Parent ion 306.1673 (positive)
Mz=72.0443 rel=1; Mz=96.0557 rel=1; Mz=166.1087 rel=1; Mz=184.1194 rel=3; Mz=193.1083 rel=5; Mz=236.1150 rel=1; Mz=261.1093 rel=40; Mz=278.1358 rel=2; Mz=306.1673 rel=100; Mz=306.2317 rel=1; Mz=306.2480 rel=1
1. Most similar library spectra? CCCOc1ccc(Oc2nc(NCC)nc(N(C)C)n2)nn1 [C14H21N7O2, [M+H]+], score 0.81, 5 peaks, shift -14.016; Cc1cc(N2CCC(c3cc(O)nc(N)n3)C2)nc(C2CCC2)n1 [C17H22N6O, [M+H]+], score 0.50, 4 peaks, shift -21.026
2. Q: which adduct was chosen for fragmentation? [M+H]+
3. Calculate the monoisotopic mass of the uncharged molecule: 305.1600
4. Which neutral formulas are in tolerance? C13H19N7O2 (0.0 ppm), C15H22F3NO2 (-0.8 ppm), C10H20FN7O3 (-3.7 ppm); 11 CHNOPSFCl formulas within 5 ppm
5. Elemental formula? C13H19N7O2
6. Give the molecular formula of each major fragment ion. 261.1093 C11H13N6O2+
7. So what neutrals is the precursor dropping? C2H7N (dimethylamine or ethylamine) to 261.1093
8. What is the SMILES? CCOc1ccc(Oc2nc(N(C)C)nc(N(C)C)n2)nn1
9. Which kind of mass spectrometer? Orbitrap ID-X
10. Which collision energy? 20% (normalized)
